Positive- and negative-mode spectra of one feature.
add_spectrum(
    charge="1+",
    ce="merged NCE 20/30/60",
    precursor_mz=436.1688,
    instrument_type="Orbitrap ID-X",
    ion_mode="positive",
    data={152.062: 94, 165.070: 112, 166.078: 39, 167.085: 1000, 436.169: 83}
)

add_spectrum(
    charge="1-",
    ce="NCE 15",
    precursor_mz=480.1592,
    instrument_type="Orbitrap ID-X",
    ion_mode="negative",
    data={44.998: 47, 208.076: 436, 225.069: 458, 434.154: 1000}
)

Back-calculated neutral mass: 435.1615 from 436.1688 as [M+H]+, 435.1610 from 480.1592 as [M+HCOO]-.
Question: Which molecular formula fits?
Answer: C24H25N3O3S
Question: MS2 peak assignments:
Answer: from the [M+HCOO]- precursor, 434.154 C24H24N3O3S-; 225.069 C10H13N2O2S-
Question: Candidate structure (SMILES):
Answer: c1ccccc1C(NC(=O)Nc1cc(N2CCCS2(=O)=O)ccc1C)c1ccccc1
